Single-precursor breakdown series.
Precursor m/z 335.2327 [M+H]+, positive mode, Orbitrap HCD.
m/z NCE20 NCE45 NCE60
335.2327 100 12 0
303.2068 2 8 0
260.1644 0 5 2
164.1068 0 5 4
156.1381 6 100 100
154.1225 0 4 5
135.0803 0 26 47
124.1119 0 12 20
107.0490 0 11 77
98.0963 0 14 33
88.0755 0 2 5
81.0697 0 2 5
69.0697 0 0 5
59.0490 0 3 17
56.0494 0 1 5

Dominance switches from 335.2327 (C19H31N2O3+) to 156.1381 (C9H18NO+) across the collision energy range.
{"fragments": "156.1381 C9H18NO+, 135.0803 C9H11O+, 124.1119 C8H14N+, 107.0490 C7H7O+, 98.0963 C6H12N+, 59.0490 C3H7O+", "formula": "C19H30N2O3", "smiles": "CCOc1ccc(CC(=O)NCC2CCN(CCOC)CC2)cc1"}
